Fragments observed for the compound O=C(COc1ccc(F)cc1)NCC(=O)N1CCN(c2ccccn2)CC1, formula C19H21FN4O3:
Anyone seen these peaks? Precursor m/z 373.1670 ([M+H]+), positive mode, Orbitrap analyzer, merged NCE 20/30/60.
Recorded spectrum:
strong (>30%): 121.0757 [C7H9N2+] 164.1182 [C9H14N3+] 373.1667 [C19H22FN4O3+]
medium (5-30%): 42.0337 [C2H4N+] 125.0394 [C7H6FO+] 182.0613 [C9H9FNO2+]
weak (<5%): 70.0648 [C4H8N+] 95.0600 [C5H7N2+] 97.0444 [C6H6F+] 119.0601 [C7H7N2+] 147.0914 [C9H11N2+] 210.0560 [C10H9FNO3+]
